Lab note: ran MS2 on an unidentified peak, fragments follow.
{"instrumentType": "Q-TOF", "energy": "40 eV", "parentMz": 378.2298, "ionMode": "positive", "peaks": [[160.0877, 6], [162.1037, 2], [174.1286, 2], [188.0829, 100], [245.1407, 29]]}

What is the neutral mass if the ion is [M+H]+? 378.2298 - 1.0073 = 377.2225 Da.
Entry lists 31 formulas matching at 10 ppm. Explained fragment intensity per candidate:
C19H28FN5O2 -0.5 ppm, 100%
C20H32N3O2P -1.8 ppm, 100%
C22H27N5O +2.6 ppm, 100%
C21H31NO5 +6.1 ppm, 100%
No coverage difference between C22H27N5O and C21H31NO5 was observed; formula = C22H27N5O (+2.6 ppm, RDBE 12).
The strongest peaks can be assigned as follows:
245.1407 C13H17N4O+, loss of C9H11N
188.0829 C10H10N3O+, loss of C12H18N2
160.0877 C9H10N3+, loss of C13H18N2O
Structure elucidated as Cc1nc2c(cc1C(=O)NCC(C)N1CCc3ccccc3C1)c(C)nn2C; its formula is C22H27N5O.
Isomeric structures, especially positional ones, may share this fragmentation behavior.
